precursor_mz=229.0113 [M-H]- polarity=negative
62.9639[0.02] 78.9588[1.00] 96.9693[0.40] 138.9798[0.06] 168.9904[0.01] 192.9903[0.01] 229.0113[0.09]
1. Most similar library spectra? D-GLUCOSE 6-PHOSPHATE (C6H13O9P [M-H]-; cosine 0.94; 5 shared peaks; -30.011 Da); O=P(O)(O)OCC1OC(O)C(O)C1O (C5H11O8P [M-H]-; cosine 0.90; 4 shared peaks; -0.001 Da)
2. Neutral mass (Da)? 230.0192
3. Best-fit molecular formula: C5H11O8P
4. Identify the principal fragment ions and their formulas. 138.9798 C2H4O5P-; 96.9693 H2O4P-; 78.9588 O3P-
5. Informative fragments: 96.9693 = dihydrogen phosphate; 78.9588 = metaphosphate
6. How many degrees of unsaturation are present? 1
7. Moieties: aldehyde, alcohol, phosphate
8. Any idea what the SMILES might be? O=CC(O)C(O)C(O)COP(=O)(O)O
9. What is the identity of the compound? ribose-5-phosphate
10. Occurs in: Escherichia coli
11. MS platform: Orbitrap ID-X, MSn scans merged into one pseudo-MS2
12. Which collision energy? NCE 15/20/40/60 merged
